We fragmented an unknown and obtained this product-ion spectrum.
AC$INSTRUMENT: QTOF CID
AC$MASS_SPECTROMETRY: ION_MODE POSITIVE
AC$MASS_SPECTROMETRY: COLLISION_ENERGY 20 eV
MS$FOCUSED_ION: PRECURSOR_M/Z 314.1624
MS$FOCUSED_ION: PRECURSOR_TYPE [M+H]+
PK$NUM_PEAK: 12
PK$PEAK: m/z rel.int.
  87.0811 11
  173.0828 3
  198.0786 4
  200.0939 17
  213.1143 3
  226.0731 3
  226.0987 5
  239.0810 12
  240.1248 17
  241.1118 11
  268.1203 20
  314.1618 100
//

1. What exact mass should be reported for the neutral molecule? 313.1539
2. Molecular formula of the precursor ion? C16H20N5O2+
3. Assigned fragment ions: 268.1203 C14H14N5O+, 240.1248 C13H14N5+, 226.0987 C13H12N3O+, 200.0939 C10H10N5+, 87.0811 C5H11O+
4. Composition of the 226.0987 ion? C13H12N3O+
5. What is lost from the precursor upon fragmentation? C2H6O (ethanol) to 268.1203; C3H6O2 (C3H6O2 (methyl acetate or propionic acid)) to 240.1248
6. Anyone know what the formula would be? C16H19N5O2
7. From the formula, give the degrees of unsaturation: 10
8. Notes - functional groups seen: amide, aniline nitrogen, nitrile, benzene ring, pyrazole
9. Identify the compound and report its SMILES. CCOC(CC)C(=O)Nc1ccc(-n2ncc(C#N)c2N)cc1
